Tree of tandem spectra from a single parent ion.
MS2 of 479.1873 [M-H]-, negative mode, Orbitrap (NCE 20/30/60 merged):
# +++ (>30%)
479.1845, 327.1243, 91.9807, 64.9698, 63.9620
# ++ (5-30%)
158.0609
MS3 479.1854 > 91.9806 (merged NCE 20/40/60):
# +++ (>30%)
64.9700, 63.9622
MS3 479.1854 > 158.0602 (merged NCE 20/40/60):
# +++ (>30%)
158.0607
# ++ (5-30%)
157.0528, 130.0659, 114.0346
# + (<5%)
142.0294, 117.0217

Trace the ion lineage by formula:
C24H27N6O3S- -(C23H25N5O)-> CH2NO2S-
Formula	C24H28N6O3S
Smiles	Cc1cc2cc(Oc3ccnc(Nc4cccc(CS(=O)(=O)NCCN(C)C)c4)n3)ccc2[nH]1
Name	Sulfatinib
